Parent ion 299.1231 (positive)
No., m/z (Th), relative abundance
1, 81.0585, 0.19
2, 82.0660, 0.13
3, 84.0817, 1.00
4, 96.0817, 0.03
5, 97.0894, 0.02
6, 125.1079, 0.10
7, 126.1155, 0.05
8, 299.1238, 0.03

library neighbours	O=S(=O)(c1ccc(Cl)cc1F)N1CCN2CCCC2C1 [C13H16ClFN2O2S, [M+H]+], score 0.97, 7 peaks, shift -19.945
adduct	[M+H]+
candidate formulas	C22H15F (+0.2 ppm), C14H19FN2O2S (+2.3 ppm), C11H17F3N2O4 (+6.0 ppm), C11H23FN2O2S2 (-9.0 ppm); 36 CHNOPSFCl formulas within 10 ppm
formula	C14H19FN2O2S
fragments	84.0817 C5H10N+; 82.0660 C5H8N+; 81.0585 C5H7N+
smiles	Cc1cc(S(=O)(=O)N2CCN3CCCC3C2)ccc1F
instrument	Bruker timsTOF Pro 2
collision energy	40 eV
ccs	166.5
